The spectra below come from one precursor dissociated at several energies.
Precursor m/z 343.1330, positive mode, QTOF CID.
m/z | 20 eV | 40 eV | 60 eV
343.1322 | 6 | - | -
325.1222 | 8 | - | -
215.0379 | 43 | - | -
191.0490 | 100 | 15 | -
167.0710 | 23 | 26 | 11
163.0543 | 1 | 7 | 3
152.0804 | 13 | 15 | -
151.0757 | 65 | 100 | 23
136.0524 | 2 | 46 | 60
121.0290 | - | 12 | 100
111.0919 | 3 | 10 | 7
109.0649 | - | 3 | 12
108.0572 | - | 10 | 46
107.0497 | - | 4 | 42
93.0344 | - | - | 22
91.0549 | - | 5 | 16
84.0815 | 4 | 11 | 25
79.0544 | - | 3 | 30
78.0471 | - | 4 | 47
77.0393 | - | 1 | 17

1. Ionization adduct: [M+H]+
2. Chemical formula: C15H22N2O5S
3. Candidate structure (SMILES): COc1cc(C)c(S(=O)(=O)NC2CCCCNC2=O)cc1OC
